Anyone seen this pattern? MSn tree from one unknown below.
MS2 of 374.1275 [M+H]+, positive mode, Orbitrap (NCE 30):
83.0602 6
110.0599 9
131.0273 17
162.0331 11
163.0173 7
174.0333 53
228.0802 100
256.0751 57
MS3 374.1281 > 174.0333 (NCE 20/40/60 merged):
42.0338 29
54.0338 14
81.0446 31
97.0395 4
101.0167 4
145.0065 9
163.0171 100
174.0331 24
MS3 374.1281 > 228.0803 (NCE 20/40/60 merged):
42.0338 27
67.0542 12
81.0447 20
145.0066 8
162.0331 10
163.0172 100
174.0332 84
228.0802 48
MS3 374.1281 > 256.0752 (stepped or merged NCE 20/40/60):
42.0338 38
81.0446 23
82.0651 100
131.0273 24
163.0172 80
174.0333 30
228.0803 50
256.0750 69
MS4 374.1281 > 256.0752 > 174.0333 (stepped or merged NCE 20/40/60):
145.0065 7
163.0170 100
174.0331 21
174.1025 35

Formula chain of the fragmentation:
C17H20N5O3S+ -(C12H12N2O)-> C5H8N3O2S+
C17H20N5O3S+ -(C8H6N2O)-> C9H14N3O2S+
C17H20N5O3S+ -(C7H6N2)-> C10H14N3O3S+ -(C5H6O)-> C5H8N3O2S+
formula: C17H19N5O3S
smiles: c1ccc(C#N)cc1NC(=O)C1CCN(S(=O)(=O)c2cn(C)cn2)CC1
